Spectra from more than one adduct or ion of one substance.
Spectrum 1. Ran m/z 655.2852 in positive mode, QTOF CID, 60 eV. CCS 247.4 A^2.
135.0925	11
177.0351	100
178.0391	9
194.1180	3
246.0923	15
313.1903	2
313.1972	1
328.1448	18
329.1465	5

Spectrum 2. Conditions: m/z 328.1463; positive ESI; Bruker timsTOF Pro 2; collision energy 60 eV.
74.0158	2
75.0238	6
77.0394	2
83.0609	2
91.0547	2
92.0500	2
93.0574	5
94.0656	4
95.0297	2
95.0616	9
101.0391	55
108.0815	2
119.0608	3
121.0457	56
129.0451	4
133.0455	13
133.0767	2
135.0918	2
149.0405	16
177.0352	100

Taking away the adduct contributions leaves 327.1390 from 655.2852 as [2M+H]+, 327.1390 from 328.1463 as [M+H]+.
{"formula": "C18H18FN3O2", "fragments": "from the [2M+H]+ precursor, 246.0923 C14H13FNO2+, 177.0351 C10H6FO2+", "smiles": "Cc1c(C(=O)N2CCCC2c2cnn(C)c2)oc2ccc(F)cc12"}
